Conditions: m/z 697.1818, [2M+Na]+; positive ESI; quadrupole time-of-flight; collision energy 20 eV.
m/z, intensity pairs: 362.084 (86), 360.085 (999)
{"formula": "C14H18F3NO3S", "rdbe": "5"}
